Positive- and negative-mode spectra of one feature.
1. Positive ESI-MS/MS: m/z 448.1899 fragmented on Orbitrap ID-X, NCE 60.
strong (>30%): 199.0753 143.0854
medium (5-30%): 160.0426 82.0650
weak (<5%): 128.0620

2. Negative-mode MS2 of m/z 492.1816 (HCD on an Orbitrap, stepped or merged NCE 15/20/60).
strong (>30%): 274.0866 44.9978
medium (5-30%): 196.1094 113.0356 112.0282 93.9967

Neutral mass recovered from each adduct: 447.1826 from 448.1899 as [M+H]+, 447.1834 from 492.1816 as [M+HCOO]-.
Q: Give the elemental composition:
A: C22H29N3O5S
Q: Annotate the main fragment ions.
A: from the [M+HCOO]- precursor, 274.0866 C10H16N3O4S-, 196.1094 C9H14N3O2-, 113.0356 C4H5N2O2-, 112.0282 C4H4N2O2-, 93.9967 CH4NO2S-
Q: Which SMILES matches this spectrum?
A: CCc1ccc(-c2ccc(C(=O)N(CC(=O)NC)CC3CCN(S(C)(=O)=O)C3)o2)cc1
